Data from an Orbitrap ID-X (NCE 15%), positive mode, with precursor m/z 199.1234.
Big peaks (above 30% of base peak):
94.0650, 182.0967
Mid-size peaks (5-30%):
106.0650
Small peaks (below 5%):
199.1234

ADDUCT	[M+H]+
NEUTRAL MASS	198.1157
FORMULA	C13H14N2
FRAGMENTS	182.0967 C13H12N+, 106.0650 C7H8N+, 94.0650 C6H8N+
NEUTRAL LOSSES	H3N (ammonia) to 182.0967
CLASS	Amines
SMILES	NC(Cc1ccccn1)c1ccccc1
NAME	Lanicemine
